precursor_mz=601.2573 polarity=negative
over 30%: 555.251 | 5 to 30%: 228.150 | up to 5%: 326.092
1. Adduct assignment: [M+HCOO]-
2. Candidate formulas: C22H45Cl2F3N4O2S (-0.3 ppm), C31H33FN6O3 (-1.3 ppm), C20H38F2N8O6S (-2.2 ppm); 197 CHNOPSFCl formulas within 5 ppm
3. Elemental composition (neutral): C31H33FN6O3
4. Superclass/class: Azoles / Pyrazoles
5. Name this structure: Pexmetinib
6. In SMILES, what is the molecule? Cc1ccc(-n2nc(C(C)(C)C)cc2NC(=O)NCc2cc(F)ccc2Oc2ccc3c(cnn3CCO)c2)cc1
7. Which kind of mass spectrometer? Orbitrap ID-X
8. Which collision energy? 15% (normalized)
